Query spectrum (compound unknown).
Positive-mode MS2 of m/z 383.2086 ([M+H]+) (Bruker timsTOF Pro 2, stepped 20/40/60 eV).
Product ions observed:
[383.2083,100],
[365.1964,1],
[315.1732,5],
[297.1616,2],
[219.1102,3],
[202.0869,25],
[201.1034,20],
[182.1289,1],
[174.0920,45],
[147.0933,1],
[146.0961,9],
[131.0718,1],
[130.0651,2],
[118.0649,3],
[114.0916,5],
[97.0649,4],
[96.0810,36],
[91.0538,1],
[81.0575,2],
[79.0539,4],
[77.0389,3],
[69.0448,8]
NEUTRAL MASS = 382.2005
PRECURSOR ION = C21H27N4O3+
FORMULA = C21H26N4O3
GROUPS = amide; lactam; alcohol; benzene ring; imidazole
SMILES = O=C(Cc1cccc(N2CCCC2=O)c1)NC1CC(Cn2ccnc2)CC1O
